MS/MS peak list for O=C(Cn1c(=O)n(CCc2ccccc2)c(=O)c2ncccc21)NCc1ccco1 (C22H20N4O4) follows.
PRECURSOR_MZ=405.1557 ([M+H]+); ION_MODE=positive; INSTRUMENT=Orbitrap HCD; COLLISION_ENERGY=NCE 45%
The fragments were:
idx	M/Z	Height	Annotation
1	53.0383	3	C4H5+
2	79.0538	3	C6H7+
3	81.0331	57	C5H5O+
4	103.0538	3	C8H7+
5	105.0695	100	C8H9+
6	107.0600	19
7	151.0498	6
8	176.0452	5	C8H6N3O2+
9	204.0402	15	C9H6N3O3+
10	280.1082	6	C16H14N3O2+
